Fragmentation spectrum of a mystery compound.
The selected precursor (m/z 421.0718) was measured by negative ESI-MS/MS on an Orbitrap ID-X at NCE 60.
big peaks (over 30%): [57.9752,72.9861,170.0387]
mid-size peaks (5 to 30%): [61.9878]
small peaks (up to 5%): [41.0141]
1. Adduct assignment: [M+Cl]-
2. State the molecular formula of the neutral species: C16H17F3N4O2S
3. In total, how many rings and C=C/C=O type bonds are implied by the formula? 9
4. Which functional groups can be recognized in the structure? urea; benzene ring; trifluoromethyl
5. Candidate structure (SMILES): c1(C2CCCO2)nnc(NC(=O)NC(C)c2cccc(C(F)(F)F)c2)s1
6. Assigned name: 3-[5-(oxolan-2-yl)-1,3,4-thiadiazol-2-yl]-1-{1-[3-(trifluoromethyl)phenyl]ethyl}urea
